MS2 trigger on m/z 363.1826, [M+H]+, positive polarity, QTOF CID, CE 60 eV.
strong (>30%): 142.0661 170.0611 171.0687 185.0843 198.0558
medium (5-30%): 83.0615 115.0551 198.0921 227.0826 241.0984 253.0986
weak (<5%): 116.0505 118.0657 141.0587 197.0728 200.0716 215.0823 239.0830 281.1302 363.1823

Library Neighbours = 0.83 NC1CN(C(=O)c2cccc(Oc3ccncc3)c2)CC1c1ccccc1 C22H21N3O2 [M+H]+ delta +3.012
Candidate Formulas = C16H25F3N4S (+0.3 ppm), C21H22N4O2 (+2.9 ppm), C15H29F3O4S (+4.0 ppm), C15H27ClN4O4 (+8.9 ppm); 63 CHNOPSFCl formulas within 10 ppm
Formula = C21H22N4O2
Fragments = 253.0986 C15H13N2O2+, 227.0826 C13H11N2O2+, 198.0558 C12H8NO2+, 170.0611 C11H8NO+, 142.0661 C10H8N+
Groups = amide, benzene ring, pyridine, piperidine, pyrazole
Smiles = Cn1nccc1C1CCCCN1C(=O)c1cccc(Oc2ccncc2)c1
